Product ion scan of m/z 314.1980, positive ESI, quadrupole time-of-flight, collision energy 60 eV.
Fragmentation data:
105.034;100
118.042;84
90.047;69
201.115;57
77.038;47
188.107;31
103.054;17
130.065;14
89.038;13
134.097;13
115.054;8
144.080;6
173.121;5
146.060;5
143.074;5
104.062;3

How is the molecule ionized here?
[M+H]+
Which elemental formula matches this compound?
C17H23N5O
Functional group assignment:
amide, tertiary amine, benzene ring, pyrrolidine
Deduced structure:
CN(C)Cc1ccc(C(=O)N2CCCC2Cn2ccnn2)cc1
Name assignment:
dimethyl({4-[(2S)-2-[(1H-1,2,3-triazol-1-yl)methyl]pyrrolidine-1-carbonyl]phenyl}methyl)amine
